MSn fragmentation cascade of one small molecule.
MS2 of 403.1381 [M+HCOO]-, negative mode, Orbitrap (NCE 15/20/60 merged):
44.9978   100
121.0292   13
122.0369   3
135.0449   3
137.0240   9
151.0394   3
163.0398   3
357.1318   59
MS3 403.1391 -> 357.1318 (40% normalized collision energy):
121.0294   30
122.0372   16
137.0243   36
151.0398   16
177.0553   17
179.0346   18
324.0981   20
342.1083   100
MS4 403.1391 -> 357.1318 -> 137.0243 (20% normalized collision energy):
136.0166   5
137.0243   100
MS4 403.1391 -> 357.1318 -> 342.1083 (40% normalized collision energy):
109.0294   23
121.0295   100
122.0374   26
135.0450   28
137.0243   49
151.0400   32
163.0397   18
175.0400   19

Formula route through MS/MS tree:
C21H23O8- -(CH2O2)-> C20H21O6- -(C13H16O3)-> C7H5O3-
C21H23O8- -(CH2O2)-> C20H21O6- -(CH3)-> C19H18O6-
FORMULA: C20H22O6
CLASS: Lignans, neolignans and related compounds > Furanoid lignans
SMILES: COc1ccc(C2OCC3C(c4ccc(OC)c(O)c4)OCC23)cc1O
NAME: Clemaphenol A
